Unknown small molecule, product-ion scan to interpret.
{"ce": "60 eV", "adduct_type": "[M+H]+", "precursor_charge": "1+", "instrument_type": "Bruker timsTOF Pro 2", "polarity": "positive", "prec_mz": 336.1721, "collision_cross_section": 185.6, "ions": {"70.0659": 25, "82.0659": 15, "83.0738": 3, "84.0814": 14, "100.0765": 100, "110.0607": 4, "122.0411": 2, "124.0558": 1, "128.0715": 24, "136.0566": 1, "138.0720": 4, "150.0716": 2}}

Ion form [M+H]+; neutral M computed as 336.1721 - 1.0073 = 335.1648.
Within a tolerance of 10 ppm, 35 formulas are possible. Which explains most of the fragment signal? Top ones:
C17H22FN3O3 +0.9 ppm, 100%
C10H19F2N9O2 +5.5 ppm, 100%
C17H25N3O2S -5.7 ppm, 100%
C12H25N5O4S +6.3 ppm, 100%
C13H18FN9O +8.9 ppm, 100%
Coverage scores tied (C17H22FN3O3, C10H19F2N9O2); formula set to C17H22FN3O3 (+0.9 ppm, RDBE 8).
Can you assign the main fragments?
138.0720 C8H9FN+, loss of C9H14N2O3
128.0715 C6H10NO2+, loss of C11H13FN2O
100.0765 C5H10NO+, loss of C12H13FN2O2
84.0814 C5H10N+, loss of C12H13FN2O3
83.0738 C5H9N+, loss of C12H14FN2O3
82.0659 C5H8N+, loss of C12H15FN2O3
70.0659 C4H8N+, loss of C13H15FN2O3; pyrrolinium (proline/pyrrolidine immonium)
The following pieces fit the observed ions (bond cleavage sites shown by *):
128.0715 *CN1CCCC1C(=O)O
100.0765 *C(=O)C1CCCN1*
84.0814 *CN1CCCC1*
83.0738 *CN1CCCC1*
The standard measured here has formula C17H22FN3O3 and structure C(C(=O)N1CCN(c2ccc(F)cc2)CC1)N1CCCC1C(=O)O.
